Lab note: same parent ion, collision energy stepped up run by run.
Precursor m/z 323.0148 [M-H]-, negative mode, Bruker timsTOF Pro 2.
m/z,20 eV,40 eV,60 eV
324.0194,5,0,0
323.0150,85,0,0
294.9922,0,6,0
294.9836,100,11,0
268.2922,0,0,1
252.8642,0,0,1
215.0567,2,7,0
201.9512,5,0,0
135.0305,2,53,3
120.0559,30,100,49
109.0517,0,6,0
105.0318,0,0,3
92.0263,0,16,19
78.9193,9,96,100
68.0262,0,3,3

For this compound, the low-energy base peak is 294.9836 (C10H8BrN4O2-) and the high-energy base peak is 78.9193 (Br-).
1. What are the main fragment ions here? 294.9836 C10H8BrN4O2-, 135.0305 C5H3N4O-, 120.0559 C6H6N3-, 92.0263 C4H2N3-, 78.9193 Br-
2. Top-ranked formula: C12H13BrN4O2
3. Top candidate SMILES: Cc1cc(Br)oc1C(=O)NC1(c2nnc[nH]2)CCC1
